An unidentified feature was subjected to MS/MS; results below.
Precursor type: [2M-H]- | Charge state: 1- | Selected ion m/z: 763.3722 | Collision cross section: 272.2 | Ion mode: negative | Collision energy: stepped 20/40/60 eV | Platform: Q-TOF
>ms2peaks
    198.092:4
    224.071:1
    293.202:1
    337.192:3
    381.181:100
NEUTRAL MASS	382.1893
FORMULA	C22H26N2O4
RDBE	11
SMILES	Cc1cccc(Cn2cccc(C(=O)N3CCCCC3CCC(=O)O)c2=O)c1
